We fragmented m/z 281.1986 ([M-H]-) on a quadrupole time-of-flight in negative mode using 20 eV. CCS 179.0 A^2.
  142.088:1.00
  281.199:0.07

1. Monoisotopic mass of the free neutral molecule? 282.2056
2. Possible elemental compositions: C14H26N4O2 (+1.1 ppm), C11H27FN4O3 (-3.0 ppm), C9H27ClN8 (+4.1 ppm), C12H25F3N4 (+9.7 ppm)
3. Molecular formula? C14H26N4O2
4. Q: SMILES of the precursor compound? CC(C)Cn1cc(NC(=O)NC(CO)C(C)(C)C)cn1
5. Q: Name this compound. 3-[(2S)-1-hydroxy-3,3-dimethylbutan-2-yl]-1-[1-(2-methylpropyl)-1H-pyrazol-4-yl]urea
